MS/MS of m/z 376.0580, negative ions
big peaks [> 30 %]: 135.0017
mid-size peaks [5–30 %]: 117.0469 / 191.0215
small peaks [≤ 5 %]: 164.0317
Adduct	[M+HCOO]-
Neutral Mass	331.0602
Candidate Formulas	C13H12F3N3O2S (-1.3 ppm), C13H10ClN7O2 (+4.1 ppm), C9H16Cl2FN5O3 (-4.9 ppm), C9H12F3N3O7 (-8.9 ppm), C9H16F2N3O4PS (+9.3 ppm); 80 CHNOPSFCl formulas within 10 ppm
Formula	C13H12F3N3O2S
Fragments	135.0017 C6H3N2S-
Smiles	O=C(c1nc2cnccc2s1)N1CCCC(O)(C(F)(F)F)C1
Instrument	Bruker timsTOF Pro 2
Collision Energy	60 eV
Ccs	177.3
